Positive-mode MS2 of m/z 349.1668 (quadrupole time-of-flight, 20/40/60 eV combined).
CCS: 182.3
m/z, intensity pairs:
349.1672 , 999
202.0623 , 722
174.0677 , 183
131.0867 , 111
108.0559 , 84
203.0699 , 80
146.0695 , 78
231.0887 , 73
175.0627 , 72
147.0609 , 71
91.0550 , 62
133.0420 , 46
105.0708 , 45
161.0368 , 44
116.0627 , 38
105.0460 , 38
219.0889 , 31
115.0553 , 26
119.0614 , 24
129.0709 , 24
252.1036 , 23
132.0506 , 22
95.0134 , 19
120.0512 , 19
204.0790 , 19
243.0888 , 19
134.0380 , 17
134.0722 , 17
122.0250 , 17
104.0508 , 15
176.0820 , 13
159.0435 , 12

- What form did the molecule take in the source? [M+H]+
- Which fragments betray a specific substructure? 91.0550 = benzyl/tropylium
- Which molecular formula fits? C20H20N4O2
- Top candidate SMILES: Cc1ccc(C2CC2NC(=O)c2ccc(=O)n(-c3cnn(C)c3)c2)cc1
